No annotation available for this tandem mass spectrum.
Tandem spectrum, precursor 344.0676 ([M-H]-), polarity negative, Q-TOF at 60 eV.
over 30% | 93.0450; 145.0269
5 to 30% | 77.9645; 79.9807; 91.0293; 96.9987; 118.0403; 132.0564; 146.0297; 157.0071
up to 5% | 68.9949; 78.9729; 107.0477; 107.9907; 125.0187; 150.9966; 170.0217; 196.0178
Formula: C14H14F3N3O2S
Smiles: CC(Nc1ncccc1S(N)(=O)=O)c1ccccc1C(F)(F)F
Name: 2-({1-[2-(trifluoromethyl)phenyl]ethyl}amino)pyridine-3-sulfonamide
